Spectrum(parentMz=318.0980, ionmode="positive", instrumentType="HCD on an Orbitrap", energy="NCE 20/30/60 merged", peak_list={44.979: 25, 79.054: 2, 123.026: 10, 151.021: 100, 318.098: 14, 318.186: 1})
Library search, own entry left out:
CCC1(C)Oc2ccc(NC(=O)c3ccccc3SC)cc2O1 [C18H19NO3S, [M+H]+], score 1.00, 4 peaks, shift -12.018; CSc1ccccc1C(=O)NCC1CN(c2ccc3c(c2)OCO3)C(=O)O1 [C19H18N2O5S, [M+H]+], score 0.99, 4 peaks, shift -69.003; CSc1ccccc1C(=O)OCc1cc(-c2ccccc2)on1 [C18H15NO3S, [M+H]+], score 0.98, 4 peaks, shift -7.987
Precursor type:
[M+H]+
What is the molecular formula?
C17H19NOS2
Structure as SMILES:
CSc1ccccc1C(=O)N1CCC(c2cccs2)CC1
